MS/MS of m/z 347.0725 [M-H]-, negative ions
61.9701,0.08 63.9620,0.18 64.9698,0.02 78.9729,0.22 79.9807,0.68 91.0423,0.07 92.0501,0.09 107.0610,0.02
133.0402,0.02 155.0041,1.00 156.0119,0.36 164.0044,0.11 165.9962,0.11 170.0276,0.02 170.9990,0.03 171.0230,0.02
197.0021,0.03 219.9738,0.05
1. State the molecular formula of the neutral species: C13H20N2O5S2
2. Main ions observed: 165.9962 C7H4NO2S-; 156.0119 C6H6NO2S-; 155.0041 C6H5NO2S-; 92.0501 C6H6N-; 79.9807 H2NO2S-; 78.9729 HNO2S-; 63.9620 O2S-; 61.9701 NOS-
3. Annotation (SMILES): C1(C)(C)C(NS(=O)(=O)c2cccc(S(N)(=O)=O)c2)CC1OC
4. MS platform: Orbitrap ID-X
5. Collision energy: 60% (normalized)
